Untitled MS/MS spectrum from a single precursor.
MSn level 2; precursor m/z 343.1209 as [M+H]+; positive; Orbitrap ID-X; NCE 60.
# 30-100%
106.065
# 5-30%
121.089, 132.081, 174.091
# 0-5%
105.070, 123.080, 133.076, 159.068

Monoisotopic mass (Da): 342.1135
Composition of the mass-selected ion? C19H20ClN2O2+
Which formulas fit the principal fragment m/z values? 174.091 C11H12NO+; 132.081 C9H10N+; 121.089 C8H11N+; 106.065 C7H8N+
Looking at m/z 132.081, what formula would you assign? C9H10N+
Loss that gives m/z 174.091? C8H8ClNO
So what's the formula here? C19H19ClN2O2
Ring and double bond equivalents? 11
Substructures: imide, aniline nitrogen, benzene ring, aryl chloride
Give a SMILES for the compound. CCc1ccc(NC2CC(=O)N(c3ccc(Cl)cc3C)C2=O)cc1
